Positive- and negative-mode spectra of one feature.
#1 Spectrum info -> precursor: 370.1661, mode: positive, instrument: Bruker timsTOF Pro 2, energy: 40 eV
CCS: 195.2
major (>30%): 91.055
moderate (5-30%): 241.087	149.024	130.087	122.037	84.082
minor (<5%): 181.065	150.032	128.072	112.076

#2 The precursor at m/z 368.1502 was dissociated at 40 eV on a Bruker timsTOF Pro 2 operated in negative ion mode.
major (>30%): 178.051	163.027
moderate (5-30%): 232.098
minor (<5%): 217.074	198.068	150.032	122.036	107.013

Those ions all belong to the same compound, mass 369.1588 from 370.1661 as [M+H]+, 369.1575 from 368.1502 as [M-H]-.
{"formula": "C21H23NO5", "fragments": "from the [M+H]+ precursor, 241.087 C15H13O3+; 130.087 C6H12NO2+; 122.037 C7H6O2+; 91.055 C7H7+; 84.082 C5H10N+", "smiles": "c1(OCc2ccccc2)ccc(C(=O)N2CCC(C)(C(=O)O)C2)cc1OC"}
